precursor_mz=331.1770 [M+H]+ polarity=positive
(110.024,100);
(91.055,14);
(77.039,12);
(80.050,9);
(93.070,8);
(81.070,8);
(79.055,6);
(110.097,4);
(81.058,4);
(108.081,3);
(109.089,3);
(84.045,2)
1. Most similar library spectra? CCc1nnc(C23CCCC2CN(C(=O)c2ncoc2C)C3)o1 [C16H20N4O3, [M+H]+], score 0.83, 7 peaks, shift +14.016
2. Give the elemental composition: C17H22N4O3
3. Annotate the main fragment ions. 110.024 C5H4NO2+; 93.070 C7H9+; 91.055 C7H7+
4. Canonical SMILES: Cc1conc1C(=O)N1CC2CCCC2(c2nc(C(C)C)no2)C1
5. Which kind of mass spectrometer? Bruker timsTOF Pro 2
6. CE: 60 eV
7. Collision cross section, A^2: 174.9
